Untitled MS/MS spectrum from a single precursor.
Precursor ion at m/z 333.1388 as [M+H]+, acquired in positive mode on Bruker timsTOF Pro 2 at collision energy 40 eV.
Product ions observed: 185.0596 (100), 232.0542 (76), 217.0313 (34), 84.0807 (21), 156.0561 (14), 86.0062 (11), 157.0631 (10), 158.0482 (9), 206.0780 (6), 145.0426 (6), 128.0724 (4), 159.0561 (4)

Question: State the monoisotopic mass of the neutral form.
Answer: 332.1307
Question: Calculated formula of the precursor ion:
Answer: C16H21N4O2S+
Question: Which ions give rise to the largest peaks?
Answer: 206.0780 C10H12N3S+, 156.0561 C9H6N3+, 84.0807 C5H10N+
Question: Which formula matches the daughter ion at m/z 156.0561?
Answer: C9H6N3+
Question: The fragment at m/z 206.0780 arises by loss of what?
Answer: C6H9NO2
Question: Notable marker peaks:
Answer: 84.0807 = tetrahydropyridinium (piperidine type)
Question: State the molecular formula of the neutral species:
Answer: C16H20N4O2S
Question: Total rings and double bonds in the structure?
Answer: 9
Question: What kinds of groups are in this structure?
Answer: alcohol; urea; thioether; benzene ring; piperidine; pyrazole
Question: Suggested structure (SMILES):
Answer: CSc1cnn(-c2ccccc2)c1NC(=O)N1CCC(O)CC1
